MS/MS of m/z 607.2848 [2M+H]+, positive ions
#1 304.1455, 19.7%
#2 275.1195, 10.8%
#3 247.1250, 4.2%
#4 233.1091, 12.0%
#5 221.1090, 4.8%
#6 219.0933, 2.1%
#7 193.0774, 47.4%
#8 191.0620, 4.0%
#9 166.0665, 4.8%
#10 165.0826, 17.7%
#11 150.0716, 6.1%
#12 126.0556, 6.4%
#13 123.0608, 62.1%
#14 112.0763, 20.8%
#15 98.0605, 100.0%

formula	C16H18FN3O2
precursor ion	C32H37F2N6O4+
smiles	Cc1cccc(Cc2noc(C3(C)CCC(=O)NC3)n2)c1F
instrument	Bruker timsTOF Pro 2
collision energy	60 eV
ccs	226.7
